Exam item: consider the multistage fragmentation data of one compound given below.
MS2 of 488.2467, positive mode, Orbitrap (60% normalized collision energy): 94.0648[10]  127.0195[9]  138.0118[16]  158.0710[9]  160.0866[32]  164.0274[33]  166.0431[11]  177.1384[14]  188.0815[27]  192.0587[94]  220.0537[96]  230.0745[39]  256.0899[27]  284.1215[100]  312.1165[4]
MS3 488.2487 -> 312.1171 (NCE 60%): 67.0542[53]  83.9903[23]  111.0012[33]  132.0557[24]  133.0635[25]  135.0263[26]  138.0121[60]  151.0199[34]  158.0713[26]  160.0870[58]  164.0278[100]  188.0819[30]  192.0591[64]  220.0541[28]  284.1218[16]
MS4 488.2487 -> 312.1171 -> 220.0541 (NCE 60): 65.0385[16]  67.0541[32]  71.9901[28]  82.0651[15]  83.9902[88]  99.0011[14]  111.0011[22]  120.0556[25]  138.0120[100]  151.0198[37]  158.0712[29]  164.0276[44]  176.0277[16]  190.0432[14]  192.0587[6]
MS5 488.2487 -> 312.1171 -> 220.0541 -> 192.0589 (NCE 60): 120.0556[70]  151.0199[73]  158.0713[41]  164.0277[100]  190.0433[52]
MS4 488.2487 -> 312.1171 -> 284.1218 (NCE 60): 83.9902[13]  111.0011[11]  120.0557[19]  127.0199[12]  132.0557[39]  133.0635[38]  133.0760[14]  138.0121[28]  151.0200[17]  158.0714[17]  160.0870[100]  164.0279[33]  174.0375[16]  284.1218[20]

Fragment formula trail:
C28H34N5OS+ -(C11H16N2)-> C17H18N3OS+ -(C7H8)-> C10H10N3OS+ -(CO)-> C9H10N3S+
C28H34N5OS+ -(C11H16N2)-> C17H18N3OS+ -(CO)-> C16H18N3S+
1. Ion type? [M+H]+
2. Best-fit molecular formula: C28H33N5OS
3. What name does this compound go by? 2-{3-[4-(3-METHYLPHENYL)PIPERAZINE-1-CARBONYL]PIPERIDIN-1-YL}-3-[(4-METHYLPHENYL)SULFANYL]PYRAZINE
4. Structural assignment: Cc1ccc(Sc2nccnc2N2CCCC(C(=O)N3CCN(c4cccc(C)c4)CC3)C2)cc1
